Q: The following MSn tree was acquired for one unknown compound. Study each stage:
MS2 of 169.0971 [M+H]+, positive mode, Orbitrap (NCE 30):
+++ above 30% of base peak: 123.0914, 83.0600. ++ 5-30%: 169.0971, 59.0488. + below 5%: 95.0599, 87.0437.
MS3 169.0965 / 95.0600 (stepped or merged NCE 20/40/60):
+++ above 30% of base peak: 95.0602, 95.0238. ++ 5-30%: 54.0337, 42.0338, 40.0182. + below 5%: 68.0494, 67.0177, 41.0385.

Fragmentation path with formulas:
C8H13N2O2+, minus C3H6O2 gives C5H7N2+
Empirical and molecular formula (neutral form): C8H12N2O2. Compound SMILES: C(=O)(O)C(C)(C)n1ccc(C)n1. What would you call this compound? 2-methyl-2-(3-methyl-1H-pyrazol-1-yl)propanoic acid.
